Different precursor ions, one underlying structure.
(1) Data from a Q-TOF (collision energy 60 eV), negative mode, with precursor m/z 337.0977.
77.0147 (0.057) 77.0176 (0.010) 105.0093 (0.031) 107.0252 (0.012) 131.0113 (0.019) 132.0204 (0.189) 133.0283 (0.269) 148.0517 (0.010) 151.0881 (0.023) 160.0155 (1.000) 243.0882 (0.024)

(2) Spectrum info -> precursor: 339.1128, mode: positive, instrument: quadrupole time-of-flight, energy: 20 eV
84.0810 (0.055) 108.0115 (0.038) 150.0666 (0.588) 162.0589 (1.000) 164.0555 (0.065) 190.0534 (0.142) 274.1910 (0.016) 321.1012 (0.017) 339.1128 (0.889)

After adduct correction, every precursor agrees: 338.1050 from 337.0977 as [M-H]-, 338.1055 from 339.1128 as [M+H]+.
formula	C14H18N4O4S
fragments	from the [M+H]+ precursor, 190.0534 C7H12NO3S+, 162.0589 C6H12NO2S+, 150.0666 C7H8N3O+, 108.0115 C2H6NO2S+, 84.0810 C5H10N+
smiles	Cc1noc2ncc(NC(=O)C3CCCN(S(C)(=O)=O)C3)cc12
